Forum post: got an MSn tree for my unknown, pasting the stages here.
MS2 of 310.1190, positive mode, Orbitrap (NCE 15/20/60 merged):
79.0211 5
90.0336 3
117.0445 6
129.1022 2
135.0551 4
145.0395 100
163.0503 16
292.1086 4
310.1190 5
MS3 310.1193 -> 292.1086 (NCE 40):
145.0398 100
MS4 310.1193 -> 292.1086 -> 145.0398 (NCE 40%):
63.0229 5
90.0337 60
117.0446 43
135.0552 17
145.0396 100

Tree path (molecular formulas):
C17H16N3O3+ -(H2O)-> C17H14N3O2+ -(C9H9NO)-> C8H5N2O+
{"adduct": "[M+H]+", "formula": "C17H15N3O3", "smiles": "O=C(NCC(C(=O)O)c1ccccc1)c1cnn2ccccc12", "name": "2-phenyl-3-({pyrazolo[1,5-a]pyridin-3-yl}formamido)propanoic acid"}
